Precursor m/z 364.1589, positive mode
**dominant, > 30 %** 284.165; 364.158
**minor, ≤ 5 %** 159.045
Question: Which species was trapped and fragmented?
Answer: [M+H]+
Question: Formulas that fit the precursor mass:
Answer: C9H21ClF3N9O (+1.8 ppm), C19H25NO4S (+3.3 ppm), C20H18FN5O (+5.7 ppm), C13H26N5O3PS (+6.1 ppm), C16H27Cl2N3O2 (+9.9 ppm); 71 CHNOPSFCl formulas within 10 ppm
Question: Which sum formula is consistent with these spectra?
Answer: C19H25NO4S
Question: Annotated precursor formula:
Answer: C19H26NO4S+
Question: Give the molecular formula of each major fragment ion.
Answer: 284.165 C18H22NO2+, 159.045 C10H7O2+
Question: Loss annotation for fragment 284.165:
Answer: CH4O2S
Question: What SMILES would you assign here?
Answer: CC1CCCC(C)N(C(=O)c2oc3ccccc3c2CS(C)(=O)=O)C1
Question: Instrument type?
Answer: Bruker timsTOF Pro 2
Question: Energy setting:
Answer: 20 eV
Question: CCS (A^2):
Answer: 182.8
